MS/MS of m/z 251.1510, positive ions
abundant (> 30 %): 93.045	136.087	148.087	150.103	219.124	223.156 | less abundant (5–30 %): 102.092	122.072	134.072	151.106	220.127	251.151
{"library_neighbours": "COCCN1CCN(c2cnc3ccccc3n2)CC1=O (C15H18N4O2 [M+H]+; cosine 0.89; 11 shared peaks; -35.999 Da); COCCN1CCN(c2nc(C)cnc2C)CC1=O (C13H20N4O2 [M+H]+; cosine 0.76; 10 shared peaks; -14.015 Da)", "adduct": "[M+H]+", "candidate_formulas": "C9H19FN4O3 (-1.6 ppm), C12H18N4O2 (+3.0 ppm), C10H23N2O3P (-3.6 ppm), C7H19ClN8 (+6.4 ppm), C11H22O6 (+8.3 ppm); 7 CHNOPSFCl formulas within 10 ppm", "formula": "C12H18N4O2", "neutral_losses": "CO (carbon monoxide) to 223.156; CH4O (methanol) to 219.124", "smiles": "COCCN1CCN(c2nccc(C)n2)CC1=O", "instrument": "Bruker timsTOF Pro 2", "collision_energy": "stepped 20/40/60 eV", "ccs": "157.9"}
